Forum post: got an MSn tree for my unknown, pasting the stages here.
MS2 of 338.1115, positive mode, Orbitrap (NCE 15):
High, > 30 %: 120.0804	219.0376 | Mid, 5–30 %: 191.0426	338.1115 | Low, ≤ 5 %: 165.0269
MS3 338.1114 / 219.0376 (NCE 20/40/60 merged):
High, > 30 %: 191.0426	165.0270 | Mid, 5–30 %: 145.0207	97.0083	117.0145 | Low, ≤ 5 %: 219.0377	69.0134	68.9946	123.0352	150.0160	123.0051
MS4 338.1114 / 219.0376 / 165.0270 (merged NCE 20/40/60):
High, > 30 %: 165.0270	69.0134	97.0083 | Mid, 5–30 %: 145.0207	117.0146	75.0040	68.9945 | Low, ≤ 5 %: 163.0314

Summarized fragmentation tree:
C16H15F3N3O2+, minus C8H9N gives C8H6F3N2O2+, minus C3H2O gives C5H4F3N2O+
PRECURSOR_TYPE:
[M+H]+
Identify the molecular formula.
C16H14F3N3O2
Putative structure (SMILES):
CC(C(=O)N1Cc2ccccc2C1)n1nc(C(F)(F)F)ccc1=O
